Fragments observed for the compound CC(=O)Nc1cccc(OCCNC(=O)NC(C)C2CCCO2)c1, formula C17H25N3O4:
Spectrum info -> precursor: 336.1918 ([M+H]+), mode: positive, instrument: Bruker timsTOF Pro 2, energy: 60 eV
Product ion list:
* (110.0604,100.0) <C6H8NO+>
* (99.0809,34.3) <C6H11O+>
* (152.0710,10.1) <C8H10NO2+>
* (93.0337,8.9) <C6H5O+>
* (81.0701,8.6) <C6H9+>
* (92.0497,7.2) <C6H6N+>
* (98.0966,7.2) <C6H12N+>
* (87.0556,6.9) <C3H7N2O+>
* (116.1070,5.5) <C6H14NO+>
* (79.0544,5.1) <C6H7+>
* (136.0762,4.6) <C8H10NO+>
* (136.0394,4.1) <C7H6NO2+>
* (134.0600,3.7) <C8H8NO+>
* (111.0445,2.5) <C6H7O2+>
* (91.0545,2.4) <C7H7+>
* (161.0717,2.2) <C9H9N2O+>
Collision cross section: 173.6
